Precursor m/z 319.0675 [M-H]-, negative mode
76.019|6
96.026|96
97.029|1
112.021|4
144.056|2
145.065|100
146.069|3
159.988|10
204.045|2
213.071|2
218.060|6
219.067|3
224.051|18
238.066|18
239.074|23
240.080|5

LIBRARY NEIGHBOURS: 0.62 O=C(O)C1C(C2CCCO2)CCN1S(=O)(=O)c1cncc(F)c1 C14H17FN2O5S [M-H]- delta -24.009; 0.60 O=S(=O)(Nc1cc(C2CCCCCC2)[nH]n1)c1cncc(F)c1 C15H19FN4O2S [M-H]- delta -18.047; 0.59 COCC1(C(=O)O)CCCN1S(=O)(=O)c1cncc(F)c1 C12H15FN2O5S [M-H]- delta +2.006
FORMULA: C14H13FN4O2S
SMILES: O=S(=O)(Nc1ccc2c(c1)nc(C)n2C)c1cncc(F)c1
INSTRUMENT: Bruker timsTOF Pro 2
COLLISION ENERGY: 60 eV
CCS: 174.2
